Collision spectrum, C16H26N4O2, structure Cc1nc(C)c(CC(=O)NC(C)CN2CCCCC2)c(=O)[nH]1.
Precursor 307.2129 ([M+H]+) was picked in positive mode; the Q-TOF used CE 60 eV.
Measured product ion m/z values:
96.046,8;126.129,6;137.072,100;164.082,4.
CCS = 173.6
